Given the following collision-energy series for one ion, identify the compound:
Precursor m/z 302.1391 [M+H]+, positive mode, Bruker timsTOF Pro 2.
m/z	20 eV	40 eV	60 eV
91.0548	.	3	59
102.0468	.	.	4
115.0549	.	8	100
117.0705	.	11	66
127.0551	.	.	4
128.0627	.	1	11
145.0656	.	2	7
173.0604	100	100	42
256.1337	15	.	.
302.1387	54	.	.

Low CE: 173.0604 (C11H9O2+) most intense. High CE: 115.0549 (C9H7+) most intense.
formula	C17H19NO4
smiles	Cc1c(C(=O)N2CCC(C)(C(=O)O)C2)oc2c(C)cccc12
